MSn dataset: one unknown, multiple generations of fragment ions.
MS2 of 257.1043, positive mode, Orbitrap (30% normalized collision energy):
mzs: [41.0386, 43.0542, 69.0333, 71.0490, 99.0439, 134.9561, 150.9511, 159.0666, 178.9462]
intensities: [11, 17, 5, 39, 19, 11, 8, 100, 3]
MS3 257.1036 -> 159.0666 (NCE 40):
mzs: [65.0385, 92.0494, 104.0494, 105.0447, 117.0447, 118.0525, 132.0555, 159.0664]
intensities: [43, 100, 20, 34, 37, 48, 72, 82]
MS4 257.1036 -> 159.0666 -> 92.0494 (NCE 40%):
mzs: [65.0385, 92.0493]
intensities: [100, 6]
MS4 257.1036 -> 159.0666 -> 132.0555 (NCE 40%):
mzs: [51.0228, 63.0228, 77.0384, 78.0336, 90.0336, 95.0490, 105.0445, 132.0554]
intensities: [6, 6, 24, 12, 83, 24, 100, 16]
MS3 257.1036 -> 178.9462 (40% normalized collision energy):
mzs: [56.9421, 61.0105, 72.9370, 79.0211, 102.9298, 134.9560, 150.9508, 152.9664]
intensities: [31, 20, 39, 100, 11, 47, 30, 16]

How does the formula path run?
C13H13N4O2+ -(C5H6O2)-> C8H7N4+ -(CHN)-> C7H6N3+
1. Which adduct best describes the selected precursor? [M+H]+
2. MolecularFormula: C13H12N4O2
3. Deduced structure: c1ccc2c(-c3noc(C4CCOC4)n3)n[nH]c2c1
